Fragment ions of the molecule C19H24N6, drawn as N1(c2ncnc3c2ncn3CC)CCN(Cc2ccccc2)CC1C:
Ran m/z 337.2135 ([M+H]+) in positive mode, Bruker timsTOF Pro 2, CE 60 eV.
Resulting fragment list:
mz = 91.055; 162.079; 176.094; 135.067; 136.063; 190.110; 164.094; 119.036; 188.094; 204.126; 149.080
RA = 100; 35; 21; 20; 20; 17; 12; 12; 12; 11; 6
Ion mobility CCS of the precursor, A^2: 186.1
